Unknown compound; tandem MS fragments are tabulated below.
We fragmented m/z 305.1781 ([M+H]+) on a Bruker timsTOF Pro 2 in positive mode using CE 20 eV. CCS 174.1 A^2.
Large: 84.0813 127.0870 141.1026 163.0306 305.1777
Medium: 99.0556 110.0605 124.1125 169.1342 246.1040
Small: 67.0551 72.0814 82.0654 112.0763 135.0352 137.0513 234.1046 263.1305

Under [M+H]+, neutral M equals 305.1781 - 1.0073 = 304.1708 Da.
Candidate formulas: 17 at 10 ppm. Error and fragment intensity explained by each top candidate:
C13H22F2N4O2 -0.9 ppm, 79%
C16H21FN4O +2.9 ppm, 98%
C11H24N6O2S +8.8 ppm, 80%
The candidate C16H21FN4O wins on explained fragment intensity; error +2.9 ppm, RDBE 8.
Taking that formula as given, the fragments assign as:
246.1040 C13H13FN3O+, loss of C3H9N
163.0306 C8H4FN2O+, loss of C8H18N2
124.1125 C8H14N+, loss of C8H8FN3O
84.0813 C5H10N+, loss of C11H12FN3O; tetrahydropyridinium (piperidine type)
Confirmed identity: 1-[3-(4-fluorophenyl)-1,2,4-oxadiazol-5-yl]-N-(propan-2-yl)piperidin-4-amine, C16H21FN4O, n1c(-c2ccc(F)cc2)noc1N1CCC(NC(C)C)CC1
